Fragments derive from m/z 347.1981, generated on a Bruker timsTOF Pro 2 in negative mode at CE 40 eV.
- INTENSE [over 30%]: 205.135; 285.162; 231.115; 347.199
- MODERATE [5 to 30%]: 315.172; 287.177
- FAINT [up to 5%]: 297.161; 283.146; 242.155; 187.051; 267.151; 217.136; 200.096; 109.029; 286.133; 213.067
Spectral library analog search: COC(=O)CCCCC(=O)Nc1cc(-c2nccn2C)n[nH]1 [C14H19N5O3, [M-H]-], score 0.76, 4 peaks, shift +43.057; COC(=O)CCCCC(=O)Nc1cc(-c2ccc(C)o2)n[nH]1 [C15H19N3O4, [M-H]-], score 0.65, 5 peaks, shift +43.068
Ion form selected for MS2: [M-H]-
Neutral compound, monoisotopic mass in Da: 348.2049
Formula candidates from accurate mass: C19H28N2O4 (+1.3 ppm), C13H29N6O3P (+4.3 ppm), C17H25FN6O (-5.8 ppm); 30 CHNOPSFCl formulas within 10 ppm
Molecular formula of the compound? C19H28N2O4
Product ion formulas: 285.162 C17H21N2O2-; 231.115 C13H15N2O2-; 205.135 C12H17N2O-
What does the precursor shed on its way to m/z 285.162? C2H6O2
Record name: N-[5-(2,2-dimethylpropanamido)-2-methylphenyl]-4-methoxyoxane-4-carboxamide
2D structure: CC(C)(C)C(=O)Nc1ccc(C)c(NC(=O)C2(OC)CCOCC2)c1
